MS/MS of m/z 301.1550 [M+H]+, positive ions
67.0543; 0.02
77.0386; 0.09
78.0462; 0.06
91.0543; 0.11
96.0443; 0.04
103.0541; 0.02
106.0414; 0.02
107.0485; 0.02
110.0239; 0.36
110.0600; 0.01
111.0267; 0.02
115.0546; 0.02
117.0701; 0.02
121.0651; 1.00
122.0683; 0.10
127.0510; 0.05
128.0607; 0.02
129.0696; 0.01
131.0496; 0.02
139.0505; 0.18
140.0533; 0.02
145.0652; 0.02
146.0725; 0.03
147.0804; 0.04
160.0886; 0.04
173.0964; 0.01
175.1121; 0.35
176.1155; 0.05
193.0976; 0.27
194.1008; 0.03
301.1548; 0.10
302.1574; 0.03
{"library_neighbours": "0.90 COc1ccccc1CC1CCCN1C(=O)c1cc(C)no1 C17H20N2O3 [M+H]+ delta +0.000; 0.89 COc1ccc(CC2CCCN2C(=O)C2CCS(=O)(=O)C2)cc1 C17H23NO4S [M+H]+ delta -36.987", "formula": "C17H20N2O3", "fragments": "193.0976 C10H13N2O2+; 175.1121 C12H15O+; 139.0505 C6H7N2O2+; 121.0651 C8H9O+; 110.0239 C5H4NO2+", "smiles": "COc1ccc(CC2CCCN2C(=O)c2cc(C)on2)cc1", "instrument": "Bruker timsTOF Pro 2", "collision_energy": "stepped 20/40/60 eV", "ccs": "166.9"}
